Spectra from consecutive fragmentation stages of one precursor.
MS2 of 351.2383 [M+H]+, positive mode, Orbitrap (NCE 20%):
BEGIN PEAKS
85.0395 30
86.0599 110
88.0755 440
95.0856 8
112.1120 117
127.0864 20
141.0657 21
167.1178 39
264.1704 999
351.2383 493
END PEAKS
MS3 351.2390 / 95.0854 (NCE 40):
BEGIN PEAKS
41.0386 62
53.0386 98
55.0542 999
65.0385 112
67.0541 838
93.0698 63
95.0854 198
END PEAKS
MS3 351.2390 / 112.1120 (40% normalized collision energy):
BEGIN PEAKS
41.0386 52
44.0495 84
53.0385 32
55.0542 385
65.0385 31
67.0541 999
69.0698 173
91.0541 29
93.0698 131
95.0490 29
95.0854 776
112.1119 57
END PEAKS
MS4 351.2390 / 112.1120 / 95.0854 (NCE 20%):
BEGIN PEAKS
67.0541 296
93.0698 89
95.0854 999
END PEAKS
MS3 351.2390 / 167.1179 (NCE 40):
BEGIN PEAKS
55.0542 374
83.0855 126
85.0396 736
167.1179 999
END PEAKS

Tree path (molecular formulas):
C18H31N4O3+, minus C11H20N4O3 gives C7H11+
C18H31N4O3+, minus C11H17N3O3 gives C7H14N+, minus H3N gives C7H11+
C18H31N4O3+, minus C9H16N2O2 gives C9H15N2O+
Formula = C18H30N4O3
Smiles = CCc1onc(C)c1NC(=O)NCC1(N2CCOCC2)CCCCC1
